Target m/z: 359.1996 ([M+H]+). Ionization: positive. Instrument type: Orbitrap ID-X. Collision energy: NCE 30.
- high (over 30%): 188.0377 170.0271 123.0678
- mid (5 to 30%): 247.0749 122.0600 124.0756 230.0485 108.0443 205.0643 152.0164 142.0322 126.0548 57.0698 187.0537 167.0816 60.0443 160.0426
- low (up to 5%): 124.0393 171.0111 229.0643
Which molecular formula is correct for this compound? C17H30N2O4S. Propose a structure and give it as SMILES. CC(=O)N1CC2(C1)C(C(=O)NC(C)(C)CC(C)(C)C)CCS2(=O)=O.
